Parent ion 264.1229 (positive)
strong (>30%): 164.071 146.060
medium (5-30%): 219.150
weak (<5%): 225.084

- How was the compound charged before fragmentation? [M+H]+
- Enter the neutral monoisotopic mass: 263.1158
- What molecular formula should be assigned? C14H17NO4
- Assign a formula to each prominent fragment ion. 164.071 C9H10NO2+, 146.060 C9H8NO+
- Substructures: carboxylic acid, carbamate, benzene ring
- Translate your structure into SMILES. CC(C)(C)OC(=O)N1CCc2cccc(C(=O)O)c21
- Instrument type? Orbitrap ID-X
- Collision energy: 15% (normalized)
